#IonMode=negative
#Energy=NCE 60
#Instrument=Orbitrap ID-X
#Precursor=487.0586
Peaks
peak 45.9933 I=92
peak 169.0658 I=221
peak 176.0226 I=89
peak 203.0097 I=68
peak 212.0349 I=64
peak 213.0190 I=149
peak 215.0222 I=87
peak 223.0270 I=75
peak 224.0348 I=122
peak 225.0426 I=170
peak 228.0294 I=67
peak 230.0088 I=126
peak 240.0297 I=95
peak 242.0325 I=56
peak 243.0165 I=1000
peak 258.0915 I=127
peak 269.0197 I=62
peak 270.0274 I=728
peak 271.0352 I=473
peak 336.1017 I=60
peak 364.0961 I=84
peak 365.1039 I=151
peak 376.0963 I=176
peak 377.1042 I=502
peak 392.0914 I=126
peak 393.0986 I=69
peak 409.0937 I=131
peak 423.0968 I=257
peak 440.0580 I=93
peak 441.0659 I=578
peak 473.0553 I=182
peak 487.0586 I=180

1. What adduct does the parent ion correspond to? [M-H]-
2. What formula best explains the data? C25H16N2O7S
3. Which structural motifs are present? phenol; aniline nitrogen; nitro; sulfonamide; benzene ring
4. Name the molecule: PGAM1-IN-2
5. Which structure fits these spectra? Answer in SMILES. [N+](=O)([O-])c1ccc2oc3cc(NS(=O)(=O)c4ccc(-c5ccccc5)cc4)cc(O)c3c(=O)c2c1
